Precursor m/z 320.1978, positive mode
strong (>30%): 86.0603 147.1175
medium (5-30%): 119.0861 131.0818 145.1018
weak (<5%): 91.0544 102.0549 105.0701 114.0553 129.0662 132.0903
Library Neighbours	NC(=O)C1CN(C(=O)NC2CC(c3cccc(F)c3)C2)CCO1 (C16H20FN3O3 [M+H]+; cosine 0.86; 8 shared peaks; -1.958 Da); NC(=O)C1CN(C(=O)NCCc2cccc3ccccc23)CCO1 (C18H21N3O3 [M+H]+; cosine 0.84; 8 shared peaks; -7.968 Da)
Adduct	[M+H]+
Formula	C17H25N3O3
Smiles	O=C(NCCc1c(C)cc(C)cc1C)N1CCOC(C(N)=O)C1
Instrument	Bruker timsTOF Pro 2
Collision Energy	40 eV
Ccs	170.0
